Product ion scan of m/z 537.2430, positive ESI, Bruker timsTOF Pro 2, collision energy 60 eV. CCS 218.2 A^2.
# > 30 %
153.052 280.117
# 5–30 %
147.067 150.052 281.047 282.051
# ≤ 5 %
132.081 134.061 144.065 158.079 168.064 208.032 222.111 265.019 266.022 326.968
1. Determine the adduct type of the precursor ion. [2M+Na]+
2. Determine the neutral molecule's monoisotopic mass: 257.1263
3. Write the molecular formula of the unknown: C12H19NO5
4. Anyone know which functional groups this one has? carboxylic acid, amide, morpholine
5. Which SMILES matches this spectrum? O=C(O)CC1COCCN1C(=O)COCC1CC1
